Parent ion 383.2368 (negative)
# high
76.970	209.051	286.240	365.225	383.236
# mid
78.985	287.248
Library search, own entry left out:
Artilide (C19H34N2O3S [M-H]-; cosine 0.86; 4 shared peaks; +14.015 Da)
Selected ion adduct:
[M-H]-
What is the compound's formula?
C20H36N2O3S
Determine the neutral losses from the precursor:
H2O (water) to 365.225
What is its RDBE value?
4
Which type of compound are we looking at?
Benzenoids > Benzene and substituted derivatives > Phenylbutylamines
Detected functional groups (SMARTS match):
alcohol; tertiary amine; aniline nitrogen; sulfonamide; benzene ring
Suggested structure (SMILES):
CCCCCCCN(CC)CCCC(O)c1ccc(NS(C)(=O)=O)cc1
Proposed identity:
Ibutilide
Instrument:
Orbitrap ID-X
Which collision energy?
NCE 45
